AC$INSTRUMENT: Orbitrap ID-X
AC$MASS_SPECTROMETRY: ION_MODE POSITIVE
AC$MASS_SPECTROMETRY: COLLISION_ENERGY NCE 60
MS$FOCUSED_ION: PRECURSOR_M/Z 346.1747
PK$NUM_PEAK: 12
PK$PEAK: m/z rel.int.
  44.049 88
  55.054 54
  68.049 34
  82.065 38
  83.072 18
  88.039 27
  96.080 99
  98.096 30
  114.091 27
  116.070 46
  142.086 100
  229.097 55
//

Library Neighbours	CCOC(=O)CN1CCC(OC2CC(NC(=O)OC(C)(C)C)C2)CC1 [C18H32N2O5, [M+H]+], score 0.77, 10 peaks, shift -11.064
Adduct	[M+H]+
Formula	C18H23N3O4
Fragments	142.086 C7H12NO2+, 96.080 C6H10N+, 44.049 C2H6N+
Rdbe	9
Smiles	CCOC(=O)CN1CCC(N2CC(=O)N(c3ccccc3)C2=O)CC1
